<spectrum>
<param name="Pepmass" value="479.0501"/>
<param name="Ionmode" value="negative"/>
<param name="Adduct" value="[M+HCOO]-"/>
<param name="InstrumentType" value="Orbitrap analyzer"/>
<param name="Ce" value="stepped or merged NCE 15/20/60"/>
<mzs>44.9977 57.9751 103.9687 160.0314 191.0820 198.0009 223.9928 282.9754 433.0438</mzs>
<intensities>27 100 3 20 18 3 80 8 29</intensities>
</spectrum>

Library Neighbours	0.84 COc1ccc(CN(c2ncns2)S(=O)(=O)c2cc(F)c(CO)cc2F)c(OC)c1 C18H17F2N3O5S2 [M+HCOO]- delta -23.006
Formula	C18H15FN4O4S2
Fragments	433.0438 C18H14FN4O4S2-
Smiles	O(C)c1cc(OC)ccc1CN(c1ncns1)S(=O)(=O)c1ccc(F)c(C#N)c1
